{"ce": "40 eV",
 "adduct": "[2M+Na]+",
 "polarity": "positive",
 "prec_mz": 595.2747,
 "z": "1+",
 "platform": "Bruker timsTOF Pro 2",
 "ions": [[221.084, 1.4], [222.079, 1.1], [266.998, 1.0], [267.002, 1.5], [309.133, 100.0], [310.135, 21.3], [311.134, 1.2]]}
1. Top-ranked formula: C15H18N4O2
2. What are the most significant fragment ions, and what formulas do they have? 309.133 C15H18N4NaO2+
3. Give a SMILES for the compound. c1(-c2ncn(C)n2)ccc(NC(=O)C2CCCOC2)cc1
4. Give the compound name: N-[4-(1-methyl-1H-1,2,4-triazol-3-yl)phenyl]oxane-3-carboxamide
